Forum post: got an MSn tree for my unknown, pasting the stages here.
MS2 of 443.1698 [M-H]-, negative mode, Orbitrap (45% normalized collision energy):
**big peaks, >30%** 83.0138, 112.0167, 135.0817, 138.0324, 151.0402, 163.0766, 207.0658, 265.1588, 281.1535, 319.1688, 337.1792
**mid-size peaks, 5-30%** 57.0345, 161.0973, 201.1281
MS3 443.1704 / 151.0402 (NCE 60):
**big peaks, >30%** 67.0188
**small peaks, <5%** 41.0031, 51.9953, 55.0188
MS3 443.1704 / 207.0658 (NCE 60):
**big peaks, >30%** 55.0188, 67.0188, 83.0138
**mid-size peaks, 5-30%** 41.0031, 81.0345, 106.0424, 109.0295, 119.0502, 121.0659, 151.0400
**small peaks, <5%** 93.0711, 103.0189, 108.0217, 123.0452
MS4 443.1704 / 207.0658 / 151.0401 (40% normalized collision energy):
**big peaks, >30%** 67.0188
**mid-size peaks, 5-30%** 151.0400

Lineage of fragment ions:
C24H27O8-, minus C16H20O5 gives C8H7O3-
C24H27O8-, minus C13H16O4 gives C11H11O4-, minus C3H4O gives C8H7O3-
1. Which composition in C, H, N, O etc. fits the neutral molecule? C24H28O8
2. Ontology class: Organoheterocyclic compounds / Furopyrans
3. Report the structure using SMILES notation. CC1OC2OC(=O)C3(C)CC4=C(CO)C5=C(CC(=O)C4(C)C(C1=O)C23)C(C)(C)OC(=O)C5
4. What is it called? Purpurogenolide E
5. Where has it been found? Penicillium purpurogenum
